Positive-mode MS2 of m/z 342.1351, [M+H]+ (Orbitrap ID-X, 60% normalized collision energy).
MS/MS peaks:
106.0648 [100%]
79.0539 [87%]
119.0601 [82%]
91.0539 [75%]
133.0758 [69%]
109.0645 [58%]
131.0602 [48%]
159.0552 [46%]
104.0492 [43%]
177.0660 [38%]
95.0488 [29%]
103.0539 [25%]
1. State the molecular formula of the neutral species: C17H16FN5O2
2. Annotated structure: c1(F)ccc(OCCNC(=O)c2nnn(-c3ccc(C)cc3)n2)cc1
